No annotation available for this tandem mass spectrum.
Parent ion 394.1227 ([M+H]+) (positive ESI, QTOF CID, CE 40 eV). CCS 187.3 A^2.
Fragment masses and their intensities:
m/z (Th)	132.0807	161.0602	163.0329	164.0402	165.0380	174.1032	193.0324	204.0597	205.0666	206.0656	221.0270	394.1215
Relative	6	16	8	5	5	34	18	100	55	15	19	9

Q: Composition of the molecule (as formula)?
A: C21H19N3O3S
Q: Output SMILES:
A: COc1ccc2c(CSc3nnc(C)n3-c3ccc(C)cc3)cc(=O)oc2c1
